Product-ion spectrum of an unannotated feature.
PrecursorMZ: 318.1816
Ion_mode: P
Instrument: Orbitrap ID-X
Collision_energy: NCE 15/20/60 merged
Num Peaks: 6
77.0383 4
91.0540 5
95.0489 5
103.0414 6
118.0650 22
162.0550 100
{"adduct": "[M+H]+", "neutral_mass": "317.1739", "fragments": "162.0550 C9H8NO2+; 118.0650 C8H8N+; 103.0414 C7H5N+; 95.0489 C6H7O+; 91.0540 C7H7+", "diagnostic_ions": "91.0540 = benzyl/tropylium, 77.0383 = phenyl", "formula": "C17H23N3O3", "rdbe": "8", "smiles": "CC(=O)NC1CCC(NCc2ccc3c(c2)oc(=O)n3C)CC1", "name": "N-(4-{[(3-methyl-2-oxo-2,3-dihydro-1,3-benzoxazol-6-yl)methyl]amino}cyclohexyl)acetamide"}
